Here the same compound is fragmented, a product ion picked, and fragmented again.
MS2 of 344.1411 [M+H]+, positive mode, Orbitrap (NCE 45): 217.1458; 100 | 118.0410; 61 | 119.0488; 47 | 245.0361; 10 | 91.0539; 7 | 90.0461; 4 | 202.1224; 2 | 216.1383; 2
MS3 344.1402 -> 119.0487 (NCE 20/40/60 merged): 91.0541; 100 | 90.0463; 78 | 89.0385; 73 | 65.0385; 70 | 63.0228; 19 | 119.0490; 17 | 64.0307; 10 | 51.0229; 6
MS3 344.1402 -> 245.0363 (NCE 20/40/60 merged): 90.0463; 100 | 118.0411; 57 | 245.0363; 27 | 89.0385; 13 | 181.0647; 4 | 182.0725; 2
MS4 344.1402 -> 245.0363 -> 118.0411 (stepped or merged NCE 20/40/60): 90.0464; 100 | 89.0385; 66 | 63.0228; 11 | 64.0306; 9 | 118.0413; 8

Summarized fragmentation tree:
C20H23ClNO2+ -(C12H16ClNO)-> C8H7O+
C20H23ClNO2+ -(C6H13N)-> C14H10ClO2+ -(C6H4ClO)-> C8H6O+
1. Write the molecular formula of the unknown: C20H22ClNO2
2. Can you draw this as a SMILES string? CC1CCCCN1C(=O)c1cccc(COc2ccccc2Cl)c1
